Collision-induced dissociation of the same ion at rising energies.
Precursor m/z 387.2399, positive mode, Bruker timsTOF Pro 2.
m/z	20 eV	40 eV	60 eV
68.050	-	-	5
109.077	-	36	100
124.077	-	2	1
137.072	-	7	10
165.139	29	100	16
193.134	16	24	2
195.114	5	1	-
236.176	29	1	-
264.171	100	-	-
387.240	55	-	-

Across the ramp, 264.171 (C14H22N3O2+) is the base peak at the low end and 109.077 (C6H9N2+) at the high end.
Question: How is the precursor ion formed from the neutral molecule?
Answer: [M+H]+
Question: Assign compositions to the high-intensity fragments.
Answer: 264.171 C14H22N3O2+, 236.176 C13H22N3O+, 193.134 C11H17N2O+, 165.139 C10H17N2+, 109.077 C6H9N2+
Question: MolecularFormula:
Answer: C21H30N4O3
Question: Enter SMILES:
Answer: COc1ccc(NC(=O)CN(C)C(=O)Cc2c(C)nn(CC(C)C)c2C)cc1
